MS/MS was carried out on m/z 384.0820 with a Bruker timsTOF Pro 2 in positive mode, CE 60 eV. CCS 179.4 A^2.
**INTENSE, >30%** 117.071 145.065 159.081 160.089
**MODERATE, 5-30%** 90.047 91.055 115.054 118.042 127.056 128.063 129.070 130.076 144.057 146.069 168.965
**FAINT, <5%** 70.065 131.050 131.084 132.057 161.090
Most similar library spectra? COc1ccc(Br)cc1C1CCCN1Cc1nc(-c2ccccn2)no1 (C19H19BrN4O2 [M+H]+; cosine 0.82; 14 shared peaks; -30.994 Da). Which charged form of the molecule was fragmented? [M+H]+. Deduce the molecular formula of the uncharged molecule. C17H22BrNO4. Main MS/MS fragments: 160.089 C11H12O+; 159.081 C11H11O+; 145.065 C10H9O+. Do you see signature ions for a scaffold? 91.055 = benzyl/tropylium. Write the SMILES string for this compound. COc1ccc(Br)cc1C1CCCN1C(=O)CC(C)CC(=O)O. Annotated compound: 5-[2-(5-bromo-2-methoxyphenyl)pyrrolidin-1-yl]-3-methyl-5-oxopentanoic acid.
